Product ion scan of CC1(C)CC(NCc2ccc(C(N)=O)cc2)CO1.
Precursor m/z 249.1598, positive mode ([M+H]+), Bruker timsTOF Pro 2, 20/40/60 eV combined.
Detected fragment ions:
106.0657, 999
134.0608, 930
193.0980, 812
77.0390, 104
79.0551, 48
CCS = 165.5
